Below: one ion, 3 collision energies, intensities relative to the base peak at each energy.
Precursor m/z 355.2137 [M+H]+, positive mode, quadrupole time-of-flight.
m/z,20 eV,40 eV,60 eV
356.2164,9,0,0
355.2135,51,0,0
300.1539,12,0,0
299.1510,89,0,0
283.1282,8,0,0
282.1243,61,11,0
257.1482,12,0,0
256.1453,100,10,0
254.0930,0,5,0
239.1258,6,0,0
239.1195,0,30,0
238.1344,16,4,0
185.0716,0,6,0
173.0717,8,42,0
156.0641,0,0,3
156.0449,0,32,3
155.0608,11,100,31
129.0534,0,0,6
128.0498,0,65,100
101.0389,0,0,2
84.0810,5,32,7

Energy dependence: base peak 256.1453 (C15H18N3O+) at low CE -> 128.0498 (C9H6N+) at high CE.
Fragments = 299.1510 C16H19N4O2+; 282.1243 C16H16N3O2+; 256.1453 C15H18N3O+; 239.1195 C15H15N2O+; 238.1344 C15H16N3+; 173.0717 C10H9N2O+; 156.0449 C10H6NO+; 155.0608 C10H7N2+
Formula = C20H26N4O2
Smiles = CC(C)(C)NC(=O)N1CCC(NC(=O)c2nccc3ccccc23)CC1
